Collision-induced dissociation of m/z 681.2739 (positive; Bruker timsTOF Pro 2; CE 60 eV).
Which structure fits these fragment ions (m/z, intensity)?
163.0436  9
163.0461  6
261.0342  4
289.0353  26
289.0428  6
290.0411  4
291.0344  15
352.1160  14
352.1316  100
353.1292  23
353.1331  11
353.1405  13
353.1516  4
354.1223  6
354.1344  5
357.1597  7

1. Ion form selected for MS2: [2M+Na]+
2. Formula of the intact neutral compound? C14H23N3O4S
